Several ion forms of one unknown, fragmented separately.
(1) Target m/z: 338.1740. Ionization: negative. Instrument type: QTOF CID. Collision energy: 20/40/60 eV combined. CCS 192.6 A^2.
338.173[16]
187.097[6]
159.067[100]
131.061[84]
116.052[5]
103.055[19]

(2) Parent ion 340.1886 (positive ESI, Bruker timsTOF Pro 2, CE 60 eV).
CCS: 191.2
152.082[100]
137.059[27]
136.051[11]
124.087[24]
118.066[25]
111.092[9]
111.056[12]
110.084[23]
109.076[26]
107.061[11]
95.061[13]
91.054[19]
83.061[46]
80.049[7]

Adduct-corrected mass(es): 339.1813 from 338.1740 as [M-H]-, 339.1813 from 340.1886 as [M+H]+.
1. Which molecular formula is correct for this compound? C17H21N7O
2. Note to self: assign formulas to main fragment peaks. from the [M+H]+ precursor, 152.082 C7H10N3O+; 124.087 C6H10N3+; 110.084 C6H10N2+; 109.076 C6H9N2+; 91.054 C7H7+
3. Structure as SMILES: c1(-c2ccc(C)cc2)nnn(C(C)C(=O)Nc2c(C)nn(C)c2C)n1
4. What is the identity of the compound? 2-[5-(4-methylphenyl)-2H-1,2,3,4-tetrazol-2-yl]-N-(1,3,5-trimethyl-1H-pyrazol-4-yl)propanamide
